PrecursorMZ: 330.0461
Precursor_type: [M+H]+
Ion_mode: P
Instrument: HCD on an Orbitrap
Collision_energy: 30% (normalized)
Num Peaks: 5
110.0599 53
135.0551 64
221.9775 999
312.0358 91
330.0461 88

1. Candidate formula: C16H12ClN3OS
2. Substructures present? amide, benzene ring, pyridine, thiazole, aryl chloride
3. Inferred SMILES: O=C(NCc1ccccn1)c1sc(Cl)nc1-c1ccccc1
